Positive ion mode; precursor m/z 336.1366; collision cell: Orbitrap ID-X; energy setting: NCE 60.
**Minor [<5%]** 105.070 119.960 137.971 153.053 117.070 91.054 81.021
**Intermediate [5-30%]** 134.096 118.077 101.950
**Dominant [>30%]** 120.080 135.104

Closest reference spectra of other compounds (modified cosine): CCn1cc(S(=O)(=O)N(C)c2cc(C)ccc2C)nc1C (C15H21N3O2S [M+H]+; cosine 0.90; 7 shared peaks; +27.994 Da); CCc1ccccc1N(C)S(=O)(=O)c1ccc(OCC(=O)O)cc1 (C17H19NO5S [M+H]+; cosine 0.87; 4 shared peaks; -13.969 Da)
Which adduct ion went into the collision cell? [M+H]+
From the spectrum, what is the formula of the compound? C16H21N3O3S
Annotate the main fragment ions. 135.104 C9H13N+; 134.096 C9H12N+; 120.080 C8H10N+; 118.077 C9H10+; 105.070 C8H9+
What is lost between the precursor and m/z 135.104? C7H9N2O3S
Proposed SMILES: CNC(=O)c1cc(S(=O)(=O)N(C)c2cccc(C)c2C)cn1C
